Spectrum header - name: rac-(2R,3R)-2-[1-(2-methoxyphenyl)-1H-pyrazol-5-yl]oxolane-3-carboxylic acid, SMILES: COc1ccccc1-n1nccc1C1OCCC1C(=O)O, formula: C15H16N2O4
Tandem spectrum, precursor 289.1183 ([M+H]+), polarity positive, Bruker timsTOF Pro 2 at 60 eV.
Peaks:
77.039	82 (C6H5+)
115.054	55
130.066	73
131.062	100 (C8H7N2+)
132.068	55 (C8H8N2+)
154.066	86
160.063	79 (C9H8N2O+)
169.077	73 (C11H9N2+)
171.058	56
181.077	74 (C12H9N2+)
182.083	54
184.071	88
197.071	69 (C12H9N2O+)
CCS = 159.6
